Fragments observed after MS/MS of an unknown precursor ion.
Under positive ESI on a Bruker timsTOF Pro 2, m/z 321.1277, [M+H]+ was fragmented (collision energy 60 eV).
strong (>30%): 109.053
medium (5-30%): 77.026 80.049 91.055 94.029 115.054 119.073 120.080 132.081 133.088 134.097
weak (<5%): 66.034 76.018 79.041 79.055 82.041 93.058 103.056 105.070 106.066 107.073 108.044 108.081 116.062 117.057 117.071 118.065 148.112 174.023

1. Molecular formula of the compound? C16H20N2O3S
2. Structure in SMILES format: COc1ccc(S(=O)(=O)Nc2c(C)cccc2C(C)C)cn1
